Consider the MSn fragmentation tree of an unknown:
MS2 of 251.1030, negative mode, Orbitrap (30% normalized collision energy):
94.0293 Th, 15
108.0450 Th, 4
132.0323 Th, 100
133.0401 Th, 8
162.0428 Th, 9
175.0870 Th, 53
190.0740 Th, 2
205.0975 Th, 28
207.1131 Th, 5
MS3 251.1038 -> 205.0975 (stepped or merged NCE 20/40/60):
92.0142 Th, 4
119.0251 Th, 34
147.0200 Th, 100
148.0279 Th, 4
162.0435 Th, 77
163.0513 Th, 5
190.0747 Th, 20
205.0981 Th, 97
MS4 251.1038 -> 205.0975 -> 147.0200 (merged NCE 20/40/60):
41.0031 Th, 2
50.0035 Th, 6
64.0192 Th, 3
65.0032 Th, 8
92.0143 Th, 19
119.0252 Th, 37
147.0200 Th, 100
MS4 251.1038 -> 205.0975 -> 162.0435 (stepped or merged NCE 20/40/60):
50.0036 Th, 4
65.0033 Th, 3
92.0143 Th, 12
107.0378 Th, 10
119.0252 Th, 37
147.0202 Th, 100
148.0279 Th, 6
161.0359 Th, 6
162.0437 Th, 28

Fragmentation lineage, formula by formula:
C12H15N2O4- -(CH2O2)-> C11H13N2O2- -(C4H10)-> C7H3N2O2-
C12H15N2O4- -(CH2O2)-> C11H13N2O2- -(C3H7)-> C8H6N2O2-
{"adduct": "[M-H]-", "formula": "C12H16N2O4", "smiles": "CCCN(CC(=O)O)C(=O)c1cccnc1OC"}
